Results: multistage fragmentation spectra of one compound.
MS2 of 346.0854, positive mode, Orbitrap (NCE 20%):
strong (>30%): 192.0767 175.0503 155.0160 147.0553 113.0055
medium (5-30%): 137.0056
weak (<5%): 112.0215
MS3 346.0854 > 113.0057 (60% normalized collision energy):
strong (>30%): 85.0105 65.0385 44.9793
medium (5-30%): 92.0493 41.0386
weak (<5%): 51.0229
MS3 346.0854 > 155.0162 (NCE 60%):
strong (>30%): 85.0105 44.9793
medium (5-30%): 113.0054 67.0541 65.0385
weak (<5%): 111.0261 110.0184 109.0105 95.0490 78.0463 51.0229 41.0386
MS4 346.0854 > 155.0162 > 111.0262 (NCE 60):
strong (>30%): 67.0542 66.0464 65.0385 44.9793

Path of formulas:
C16H16N3O4S+ -(C9H9N3O2)-> C7H7O2S+ -(CO2)-> C6H7S+
Adduct: [M+H]+
Formula: C16H15N3O4S
Smiles: O=C(O)CC(NC(=O)Cn1c(=O)[nH]c2ccccc21)c1cccs1
